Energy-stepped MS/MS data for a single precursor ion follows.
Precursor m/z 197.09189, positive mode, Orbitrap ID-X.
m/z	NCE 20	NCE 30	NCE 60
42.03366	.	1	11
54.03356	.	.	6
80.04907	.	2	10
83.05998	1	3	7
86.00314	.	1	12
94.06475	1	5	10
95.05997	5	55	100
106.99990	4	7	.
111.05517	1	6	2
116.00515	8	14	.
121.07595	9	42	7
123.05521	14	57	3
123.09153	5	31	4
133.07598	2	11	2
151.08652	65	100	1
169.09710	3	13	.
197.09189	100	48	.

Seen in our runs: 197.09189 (C9H13N2O3+) tops the low-energy scan, 95.05997 (C5H7N2+) tops the high-energy scan.
Adduct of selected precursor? [M+H]+. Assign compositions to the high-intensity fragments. 169.09710 C8H13N2O2+; 151.08652 C8H11N2O+; 133.07598 C8H9N2+; 123.09153 C7H11N2+; 123.05521 C6H7N2O+; 121.07595 C7H9N2+; 95.05997 C5H7N2+; 80.04907 C5H6N+. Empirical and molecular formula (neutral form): C9H12N2O3. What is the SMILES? Cn1cc(C2CCOC2C(=O)O)cn1.
